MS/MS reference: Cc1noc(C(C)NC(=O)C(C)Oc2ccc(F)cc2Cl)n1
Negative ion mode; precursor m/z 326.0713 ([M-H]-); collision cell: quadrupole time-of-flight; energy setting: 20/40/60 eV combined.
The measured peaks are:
# high, above 30% of base peak
144.9862 [C6H3ClFO-]
# mid, 5-30%
109.0097 [C6H2FO-]
# low, below 5%
89.0030 [C6HO-]
CCS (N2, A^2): 174.0
